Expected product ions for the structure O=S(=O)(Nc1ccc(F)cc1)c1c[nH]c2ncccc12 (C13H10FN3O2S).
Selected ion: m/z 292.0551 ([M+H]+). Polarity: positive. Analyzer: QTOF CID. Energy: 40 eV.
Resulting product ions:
91.0424 | 7
111.0485 | 22
117.0451 | 4 (C7H5N2+)
118.0530 | 100 (C7H6N2+)
133.0403 | 11
